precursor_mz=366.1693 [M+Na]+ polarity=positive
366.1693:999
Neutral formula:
C18H22FN5O
What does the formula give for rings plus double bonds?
10
MS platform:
Orbitrap ID-X
Collision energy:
stepped or merged NCE 20/45/60
